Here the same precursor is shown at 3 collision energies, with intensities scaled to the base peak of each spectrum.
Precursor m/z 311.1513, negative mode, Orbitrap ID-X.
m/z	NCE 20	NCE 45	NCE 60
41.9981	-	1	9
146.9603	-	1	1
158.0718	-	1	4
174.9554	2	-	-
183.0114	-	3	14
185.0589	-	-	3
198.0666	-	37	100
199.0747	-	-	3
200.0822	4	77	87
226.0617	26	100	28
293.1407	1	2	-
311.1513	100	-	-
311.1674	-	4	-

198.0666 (C11H8N3O-) becomes the base peak at high energy, while 311.1513 (C17H19N4O2-) holds that role at low energy.
{"adduct": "[M-H]-", "fragments": "226.0617 C12H8N3O2-, 200.0822 C11H10N3O-, 198.0666 C11H8N3O-", "formula": "C17H20N4O2", "smiles": "N(C(=O)Cc1c(C)nc(-c2cccnc2)[nH]c1=O)C(C)C1CC1"}
